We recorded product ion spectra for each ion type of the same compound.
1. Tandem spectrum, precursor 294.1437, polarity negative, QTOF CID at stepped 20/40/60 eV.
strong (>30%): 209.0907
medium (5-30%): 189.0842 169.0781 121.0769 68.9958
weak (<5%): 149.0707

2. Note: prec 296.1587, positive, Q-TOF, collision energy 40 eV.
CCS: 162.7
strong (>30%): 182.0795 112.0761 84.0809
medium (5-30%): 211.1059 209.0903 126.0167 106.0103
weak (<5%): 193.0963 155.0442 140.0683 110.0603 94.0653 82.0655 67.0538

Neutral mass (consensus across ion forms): 295.1510 from 294.1437 as [M-H]-, 295.1514 from 296.1587 as [M+H]+
1. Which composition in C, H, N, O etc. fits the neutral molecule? C12H20F3N3O2
2. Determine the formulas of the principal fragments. from the [M+H]+ precursor, 211.1059 C8H14F3N2O+, 209.0903 C8H12F3N2O+, 182.0795 C7H11F3NO+, 112.0761 C6H10NO+, 84.0809 C5H10N+
3. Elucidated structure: CC(C)NC(=O)N1CCCC(C(=O)NCC(F)(F)F)C1
